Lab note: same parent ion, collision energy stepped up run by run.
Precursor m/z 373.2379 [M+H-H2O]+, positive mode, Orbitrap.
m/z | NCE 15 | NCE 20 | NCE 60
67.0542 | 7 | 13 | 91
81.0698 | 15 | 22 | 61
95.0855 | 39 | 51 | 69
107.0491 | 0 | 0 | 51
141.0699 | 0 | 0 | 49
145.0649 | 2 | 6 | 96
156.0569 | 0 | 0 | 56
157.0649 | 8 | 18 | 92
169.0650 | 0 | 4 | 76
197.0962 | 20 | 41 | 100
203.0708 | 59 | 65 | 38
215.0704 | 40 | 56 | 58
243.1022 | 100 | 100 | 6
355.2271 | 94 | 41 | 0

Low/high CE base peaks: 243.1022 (C15H15O3+) / 197.0962 (C14H13O+).
1. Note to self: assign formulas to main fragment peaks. 355.2271 C23H31O3+; 243.1022 C15H15O3+; 215.0704 C13H11O3+; 203.0708 C12H11O3+; 197.0962 C14H13O+; 169.0650 C12H9O+; 157.0649 C11H9O+; 156.0569 C11H8O+
2. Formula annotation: C23H34O5
3. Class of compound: Benzenoids > Benzene and substituted derivatives > Phenoxyacetic acid derivatives
4. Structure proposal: CCCCCC(O)CCC1C(O)CC2Cc3c(cccc3OCC(=O)O)CC21
5. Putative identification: Treprostinil
